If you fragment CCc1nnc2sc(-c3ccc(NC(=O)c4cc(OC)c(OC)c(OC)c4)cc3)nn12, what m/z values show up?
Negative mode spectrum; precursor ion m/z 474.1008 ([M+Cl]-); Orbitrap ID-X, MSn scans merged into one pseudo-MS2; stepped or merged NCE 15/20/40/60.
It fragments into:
Product m/z    INTENSITY
=============================
81.0345        134
99.0148        55
109.0295       92
120.0091       108
122.0010       55
127.0208       512
135.0325       115
137.0242       190
266.0330       60
281.0562       377
295.0718       76
296.0798       327
311.1034       312
364.0506       53
408.0769       507
438.1239       999
